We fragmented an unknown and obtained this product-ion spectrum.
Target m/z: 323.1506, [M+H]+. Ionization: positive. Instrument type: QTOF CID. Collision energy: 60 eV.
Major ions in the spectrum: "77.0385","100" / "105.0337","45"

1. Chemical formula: C18H18N4O2
2. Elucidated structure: N#Cc1c[nH]c(C(=O)NC2CCN(C(=O)c3ccccc3)CC2)c1
